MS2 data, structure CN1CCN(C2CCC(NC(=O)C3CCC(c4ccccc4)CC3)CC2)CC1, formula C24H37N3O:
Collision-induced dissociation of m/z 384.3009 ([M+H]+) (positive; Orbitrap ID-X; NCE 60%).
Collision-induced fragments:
<pre>
56.0493 0.26 C3H6N+
58.0649 0.35 C3H8N+
81.0696 0.60 C6H9+
91.0539 0.72 C7H7+
98.0961 0.18 C6H12N+
101.1070 1.00 C5H13N2+
159.1167 0.13 C12H15+
204.1384 0.21 C13H18NO+
</pre>
